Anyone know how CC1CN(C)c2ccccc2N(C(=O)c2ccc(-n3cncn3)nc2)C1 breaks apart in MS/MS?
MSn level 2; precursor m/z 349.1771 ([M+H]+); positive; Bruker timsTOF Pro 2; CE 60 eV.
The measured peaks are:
+++, >30%: 119.025 [C6H3N2O+]	133.077 [C8H9N2+]	146.036. ++, 5-30%: 91.030 [C5H3N2+]	118.041	145.052 [C7H5N4+]	147.092 [C9H11N2+]	173.047 [C8H5N4O+]. +, <5%: 92.051 [C6H6N+]	130.066 [C9H8N+]	131.062 [C8H7N2+]	144.082 [C10H10N+]	146.085 [C9H10N2+]	176.132 [C11H16N2+].
Collision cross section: 186.3
